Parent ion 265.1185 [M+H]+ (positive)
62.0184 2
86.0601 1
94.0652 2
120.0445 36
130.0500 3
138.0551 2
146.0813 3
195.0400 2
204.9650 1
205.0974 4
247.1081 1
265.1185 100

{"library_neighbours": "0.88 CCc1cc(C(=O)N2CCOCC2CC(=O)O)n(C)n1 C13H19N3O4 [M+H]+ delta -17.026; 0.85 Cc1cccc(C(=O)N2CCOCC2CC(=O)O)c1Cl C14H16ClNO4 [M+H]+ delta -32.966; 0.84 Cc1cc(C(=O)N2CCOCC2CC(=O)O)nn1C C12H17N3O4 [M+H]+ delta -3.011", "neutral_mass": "264.1110", "formula": "C13H16N2O4", "fragments": "205.0974 C11H13N2O2+; 120.0445 C7H6NO+", "groups": "carboxylic acid, amide, pyridine, morpholine", "smiles": "N1(C(=O)Cc2ccncc2)CCOCC1CC(=O)O", "instrument": "Orbitrap ID-X", "collision_energy": "NCE 20"}
